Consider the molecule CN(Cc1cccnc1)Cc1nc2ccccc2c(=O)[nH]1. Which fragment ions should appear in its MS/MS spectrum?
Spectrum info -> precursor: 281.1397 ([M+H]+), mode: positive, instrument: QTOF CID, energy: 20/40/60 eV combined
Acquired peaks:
92.050 / 966 <C6H6N+>; 94.066 / 84 <C6H8N+>; 120.045 / 25; 121.076 / 21 <C7H9N2+>; 132.045 / 20; 135.092 / 999 <C8H11N2+>; 147.056 / 33 <C8H7N2O+>; 161.072 / 21 <C9H9N2O+>; 188.083 / 117 <C10H10N3O+>; 238.098 / 36
281.141 / 461 <C16H17N4O+>
